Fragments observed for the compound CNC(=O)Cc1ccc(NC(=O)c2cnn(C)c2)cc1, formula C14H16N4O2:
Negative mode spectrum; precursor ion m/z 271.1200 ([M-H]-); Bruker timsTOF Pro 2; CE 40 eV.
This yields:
81.0457 [48] [C4H5N2-] 104.0505 [20] [C7H6N-] 106.0660 [3] [C7H8N-] 108.0332 [3] [C5H4N2O-] 130.0682 [2] 132.0441 [11] [C8H6NO-] 163.0877 [100] [C9H11N2O-]
